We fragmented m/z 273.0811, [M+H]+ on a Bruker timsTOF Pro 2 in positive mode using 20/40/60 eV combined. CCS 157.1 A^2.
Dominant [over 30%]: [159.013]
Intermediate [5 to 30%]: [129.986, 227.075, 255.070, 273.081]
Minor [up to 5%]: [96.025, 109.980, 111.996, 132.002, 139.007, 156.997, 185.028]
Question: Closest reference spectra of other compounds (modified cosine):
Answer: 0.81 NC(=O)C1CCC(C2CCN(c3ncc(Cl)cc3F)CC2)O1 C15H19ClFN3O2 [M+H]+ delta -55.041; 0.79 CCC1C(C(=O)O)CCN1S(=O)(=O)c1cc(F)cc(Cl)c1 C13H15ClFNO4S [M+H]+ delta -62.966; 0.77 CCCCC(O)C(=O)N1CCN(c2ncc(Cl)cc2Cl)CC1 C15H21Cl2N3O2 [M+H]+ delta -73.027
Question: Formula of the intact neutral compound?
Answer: C12H14ClFN2O2
Question: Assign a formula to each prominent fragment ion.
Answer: 255.070 C12H13ClFN2O+, 227.075 C11H13ClFN2+, 159.013 C6H5ClFN2+, 129.986 C5H2ClFN+
Question: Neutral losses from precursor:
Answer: H2O (water) to 255.070, CH2O2 (formic acid (or H2O + CO)) to 227.075
Question: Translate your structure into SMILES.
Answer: CC1(C(=O)O)CCN(c2ncc(Cl)cc2F)CC1
